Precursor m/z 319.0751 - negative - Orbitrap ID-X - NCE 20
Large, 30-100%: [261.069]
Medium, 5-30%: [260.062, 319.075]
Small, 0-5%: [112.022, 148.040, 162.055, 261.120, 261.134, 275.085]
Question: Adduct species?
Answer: [M-H]-
Question: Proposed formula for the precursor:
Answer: C15H15N2O4S-
Question: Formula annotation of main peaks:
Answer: 275.085 C14H15N2O2S-; 261.069 C13H13N2O2S-; 260.062 C13H12N2O2S-; 162.055 C9H8NO2-
Question: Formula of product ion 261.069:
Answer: C13H13N2O2S-
Question: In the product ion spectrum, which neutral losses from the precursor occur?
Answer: CO2 (carbon dioxide) to 275.085
Question: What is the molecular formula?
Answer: C15H16N2O4S
Question: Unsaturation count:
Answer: 9
Question: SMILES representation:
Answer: Cc1nc(C)c(C(=O)Nc2ccc(OCC(=O)O)cc2C)s1
